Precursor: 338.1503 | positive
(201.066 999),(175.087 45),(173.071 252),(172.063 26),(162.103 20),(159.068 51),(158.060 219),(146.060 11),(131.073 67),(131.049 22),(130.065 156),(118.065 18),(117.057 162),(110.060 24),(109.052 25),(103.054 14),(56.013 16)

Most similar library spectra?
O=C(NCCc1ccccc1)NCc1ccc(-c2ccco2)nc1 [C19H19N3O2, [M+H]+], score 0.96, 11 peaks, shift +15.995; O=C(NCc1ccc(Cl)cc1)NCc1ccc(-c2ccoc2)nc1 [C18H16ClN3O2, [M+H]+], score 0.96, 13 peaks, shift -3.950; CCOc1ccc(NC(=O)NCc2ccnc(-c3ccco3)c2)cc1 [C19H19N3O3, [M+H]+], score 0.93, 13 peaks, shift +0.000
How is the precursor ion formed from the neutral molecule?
[M+H]+
What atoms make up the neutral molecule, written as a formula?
C19H19N3O3
Annotate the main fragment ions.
201.066 C11H9N2O2+, 173.071 C10H9N2O+, 158.060 C10H8NO+, 130.065 C9H8N+, 117.057 C8H7N+
Substructure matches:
urea, benzene ring, pyridine, furan
Proposed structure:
CCOc1ccccc1NC(=O)NCc1ccc(-c2ccco2)nc1
Instrument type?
Orbitrap ID-X
Which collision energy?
NCE 60%
